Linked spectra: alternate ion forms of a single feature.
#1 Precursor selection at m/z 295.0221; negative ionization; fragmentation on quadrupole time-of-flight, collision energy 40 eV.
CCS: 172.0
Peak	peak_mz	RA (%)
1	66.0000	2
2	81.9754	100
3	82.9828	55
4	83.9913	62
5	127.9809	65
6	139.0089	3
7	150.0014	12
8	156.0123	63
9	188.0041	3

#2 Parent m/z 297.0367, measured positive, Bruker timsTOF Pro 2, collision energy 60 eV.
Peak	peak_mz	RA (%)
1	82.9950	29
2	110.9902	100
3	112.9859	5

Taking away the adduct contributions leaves 296.0294 from 295.0221 as [M-H]-, 296.0294 from 297.0367 as [M+H]+.
Formula	C12H12N2O3S2
Fragments	from the [M-H]- precursor, 156.0123 C6H6NO2S-; 150.0014 C7H4NOS-; 127.9809 C4H2NO2S-; 83.9913 C3H2NS-; 81.9754 C3NS-
Smiles	CCOC(=O)c1csc(CNC(=O)c2ccsc2)n1
